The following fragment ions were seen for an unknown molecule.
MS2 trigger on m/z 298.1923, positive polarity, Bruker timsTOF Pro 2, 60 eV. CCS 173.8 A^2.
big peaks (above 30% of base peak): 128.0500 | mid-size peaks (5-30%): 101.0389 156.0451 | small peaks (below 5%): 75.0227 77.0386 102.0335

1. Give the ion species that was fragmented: [M+H]+
2. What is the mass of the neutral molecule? 297.1841
3. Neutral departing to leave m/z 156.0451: C8H18N2
4. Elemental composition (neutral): C18H23N3O
5. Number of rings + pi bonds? 9
6. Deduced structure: CC(C)NC1CCCN(C(=O)c2ccc3cccnc3c2)C1
7. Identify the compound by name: N-(propan-2-yl)-1-(quinoline-7-carbonyl)piperidin-3-amine
